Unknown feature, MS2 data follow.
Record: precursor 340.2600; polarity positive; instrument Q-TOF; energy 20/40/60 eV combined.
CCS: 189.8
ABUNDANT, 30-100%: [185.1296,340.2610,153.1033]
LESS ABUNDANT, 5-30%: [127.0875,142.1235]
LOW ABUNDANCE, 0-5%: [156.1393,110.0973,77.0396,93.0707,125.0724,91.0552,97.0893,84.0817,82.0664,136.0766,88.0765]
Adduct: [M+H]+
Write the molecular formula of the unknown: C18H33N3O3
Name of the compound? 2-ethoxy-N-{[1-(2-methoxyethyl)pyrrolidin-2-yl]methyl}-6-azaspiro[3.4]octane-6-carboxamide
Assigned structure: CCOC1CC2(CCN(C(=O)NCC3CCCN3CCOC)C2)C1
